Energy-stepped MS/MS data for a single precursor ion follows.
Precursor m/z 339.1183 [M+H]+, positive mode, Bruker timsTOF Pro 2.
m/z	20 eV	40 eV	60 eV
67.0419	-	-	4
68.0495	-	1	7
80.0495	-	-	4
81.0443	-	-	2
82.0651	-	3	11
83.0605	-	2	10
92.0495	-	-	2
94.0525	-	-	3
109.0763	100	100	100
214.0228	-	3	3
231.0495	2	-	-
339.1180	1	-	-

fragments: 109.0763 C6H9N2+
formula: C14H13F3N6O
smiles: CC(NC(=O)c1cc2nccc(C(F)(F)F)n2n1)c1ccn(C)n1
name: N-[1-(1-methyl-1H-pyrazol-3-yl)ethyl]-7-(trifluoromethyl)pyrazolo[1,5-a]pyrimidine-2-carboxamide
